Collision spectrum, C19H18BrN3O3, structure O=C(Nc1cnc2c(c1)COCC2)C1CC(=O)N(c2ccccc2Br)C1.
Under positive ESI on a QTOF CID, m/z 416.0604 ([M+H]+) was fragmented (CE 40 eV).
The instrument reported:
(205.0977 100.0) = C11H13N2O2+,
(233.0926 68.6) = C12H13N2O3+,
(183.9765 42.2) = C7H7BrN+,
(245.0927 20.7) = C13H13N2O3+,
(203.0822 9.6) = C11H11N2O2+,
(416.0607 8.1) = C19H19BrN3O3+,
(215.0827 4.9) = C12H11N2O2+,
(151.0872 4.2) = C8H11N2O+,
(175.0873 4.2) = C10H11N2O+,
(177.0666 2.9) = C9H9N2O2+
Ion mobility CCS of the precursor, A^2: 190.8
